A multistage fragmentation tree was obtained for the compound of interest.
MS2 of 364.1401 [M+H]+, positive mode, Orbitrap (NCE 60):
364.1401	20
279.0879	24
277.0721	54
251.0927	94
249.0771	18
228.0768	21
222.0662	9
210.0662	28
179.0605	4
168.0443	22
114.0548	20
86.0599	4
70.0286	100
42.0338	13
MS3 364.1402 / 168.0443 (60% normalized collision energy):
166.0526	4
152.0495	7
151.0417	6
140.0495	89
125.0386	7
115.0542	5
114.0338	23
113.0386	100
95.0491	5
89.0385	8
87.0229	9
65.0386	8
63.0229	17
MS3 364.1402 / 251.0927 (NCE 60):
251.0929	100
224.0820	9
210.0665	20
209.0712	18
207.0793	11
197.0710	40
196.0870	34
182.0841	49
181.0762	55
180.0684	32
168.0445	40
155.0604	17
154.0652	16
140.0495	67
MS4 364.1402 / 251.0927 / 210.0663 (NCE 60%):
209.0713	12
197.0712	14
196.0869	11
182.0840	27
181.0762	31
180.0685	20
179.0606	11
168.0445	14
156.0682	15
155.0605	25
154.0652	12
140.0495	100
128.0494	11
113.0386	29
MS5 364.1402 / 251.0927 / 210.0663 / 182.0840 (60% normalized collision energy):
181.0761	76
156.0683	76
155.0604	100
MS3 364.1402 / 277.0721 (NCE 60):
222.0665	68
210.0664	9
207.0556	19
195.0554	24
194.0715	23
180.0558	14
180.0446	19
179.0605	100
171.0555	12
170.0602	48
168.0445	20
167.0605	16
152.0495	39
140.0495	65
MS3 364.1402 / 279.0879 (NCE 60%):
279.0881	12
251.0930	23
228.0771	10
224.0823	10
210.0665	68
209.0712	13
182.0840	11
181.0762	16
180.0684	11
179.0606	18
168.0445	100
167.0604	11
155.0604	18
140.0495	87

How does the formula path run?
C19H18N5O3+, minus C5H7NO2 gives C14H11N4O+, minus C2H3N gives C12H8N3O+
C19H18N5O3+, minus C4H9NO gives C15H9N4O2+
C19H18N5O3+, minus C4H7NO gives C15H11N4O2+
Formula: C19H17N5O3
Smiles: Nc1nc2cc(-c3ccc4ncc(C(=O)N5CCOCC5)n4c3)ccc2o1
Name: Serabelisib
